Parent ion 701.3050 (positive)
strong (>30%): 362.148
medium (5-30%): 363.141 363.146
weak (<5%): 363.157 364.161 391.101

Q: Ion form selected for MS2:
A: [2M+Na]+
Q: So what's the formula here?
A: C19H21N3O3
Q: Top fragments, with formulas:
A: 362.148 C19H21N3NaO3+
Q: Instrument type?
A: Bruker timsTOF Pro 2
Q: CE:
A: 20 eV
Q: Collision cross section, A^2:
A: 260.0
